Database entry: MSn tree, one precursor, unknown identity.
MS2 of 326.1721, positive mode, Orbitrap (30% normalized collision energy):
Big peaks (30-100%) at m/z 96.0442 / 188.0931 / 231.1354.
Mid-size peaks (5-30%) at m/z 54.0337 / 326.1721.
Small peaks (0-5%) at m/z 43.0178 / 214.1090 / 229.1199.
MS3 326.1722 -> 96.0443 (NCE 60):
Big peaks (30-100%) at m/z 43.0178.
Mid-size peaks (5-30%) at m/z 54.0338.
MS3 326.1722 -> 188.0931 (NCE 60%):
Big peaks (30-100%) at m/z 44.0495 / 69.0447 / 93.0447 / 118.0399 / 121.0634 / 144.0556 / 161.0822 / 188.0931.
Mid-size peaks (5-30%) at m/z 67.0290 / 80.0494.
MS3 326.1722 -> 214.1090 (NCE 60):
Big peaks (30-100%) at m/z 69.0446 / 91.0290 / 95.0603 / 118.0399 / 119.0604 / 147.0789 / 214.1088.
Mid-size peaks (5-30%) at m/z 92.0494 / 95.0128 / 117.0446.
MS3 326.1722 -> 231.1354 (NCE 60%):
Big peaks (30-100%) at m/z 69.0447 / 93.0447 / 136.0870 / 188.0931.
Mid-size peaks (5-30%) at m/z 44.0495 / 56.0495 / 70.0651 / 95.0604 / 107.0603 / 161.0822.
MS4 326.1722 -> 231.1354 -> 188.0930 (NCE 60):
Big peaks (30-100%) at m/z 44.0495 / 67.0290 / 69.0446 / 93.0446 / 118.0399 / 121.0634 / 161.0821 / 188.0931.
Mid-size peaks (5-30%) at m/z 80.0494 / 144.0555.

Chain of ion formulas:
C16H20N7O+ -(C11H14N6)-> C5H6NO+
C16H20N7O+ -(C7H10N2O)-> C9H10N5+
C16H20N7O+ -(C5H8N2O)-> C11H12N5+
C16H20N7O+ -(C5H5NO)-> C11H15N6+ -(C2H5N)-> C9H10N5+
What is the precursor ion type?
[M+H]+
Molecular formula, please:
C16H19N7O
Inferred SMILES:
Cc1oncc1CN1CCN(c2cc(-n3cccn3)ncn2)CC1
